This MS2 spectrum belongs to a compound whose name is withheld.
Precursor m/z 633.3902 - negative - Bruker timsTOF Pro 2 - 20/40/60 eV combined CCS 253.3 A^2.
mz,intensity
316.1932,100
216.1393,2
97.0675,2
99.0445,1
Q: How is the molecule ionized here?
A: [2M-H]-
Q: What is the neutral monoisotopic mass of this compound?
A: 317.1991
Q: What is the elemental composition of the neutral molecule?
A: C19H27NO3
Q: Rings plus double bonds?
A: 7
Q: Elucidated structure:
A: CC(C)(CC(=O)O)CC(=O)N1CC(C)(C)CC1c1ccccc1
